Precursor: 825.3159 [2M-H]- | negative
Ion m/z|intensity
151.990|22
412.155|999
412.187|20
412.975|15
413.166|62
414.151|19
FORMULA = C21H24ClN5O2
SMILES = CC(C)CNC(=O)c1ccc(NC(=O)c2cnc3c(cnn3C(C)C)c2)cc1Cl
INSTRUMENT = Bruker timsTOF Pro 2
COLLISION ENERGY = 60 eV
CCS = 291.3
